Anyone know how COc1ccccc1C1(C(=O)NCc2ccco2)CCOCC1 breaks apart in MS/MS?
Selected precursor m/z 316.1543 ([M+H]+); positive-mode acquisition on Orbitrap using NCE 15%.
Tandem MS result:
<pre>
- 81.033|106 C5H5O+
- 131.049|49 C9H7O+
- 143.085|22 C11H11+
- 145.101|40 C11H13+
- 147.080|43 C10H11O+
- 161.096|41 C11H13O+
- 173.096|222 C12H13O+
- 191.106|1000 C12H15O2+
- 234.112|56 C13H16NO3+
- 316.154|200 C18H22NO4+
</pre>
